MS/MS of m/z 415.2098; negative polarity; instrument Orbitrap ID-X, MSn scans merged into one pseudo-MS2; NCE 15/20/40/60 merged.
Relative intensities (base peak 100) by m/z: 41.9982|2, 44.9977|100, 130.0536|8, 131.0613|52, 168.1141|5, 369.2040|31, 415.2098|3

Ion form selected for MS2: [M+HCOO]-. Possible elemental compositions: C15H31FN2O7 (+0.2 ppm), C19H26N6O2 (-0.3 ppm), C14H29F3N6S (-2.8 ppm), C14H26F4N6O (+3.2 ppm), C18H30F4O3 (-4.1 ppm); 24 CHNOPSFCl formulas within 5 ppm. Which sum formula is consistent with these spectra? C19H26N6O2. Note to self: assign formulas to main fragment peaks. 369.2040 C19H25N6O2-, 168.1141 C8H14N3O-, 131.0613 C8H7N2-, 130.0536 C8H6N2-. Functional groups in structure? urea, benzene ring, piperidine, imidazole. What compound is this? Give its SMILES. Cc1nc2ccccc2n1CCNC(=O)N1CCC(N2CCNC2=O)CC1.
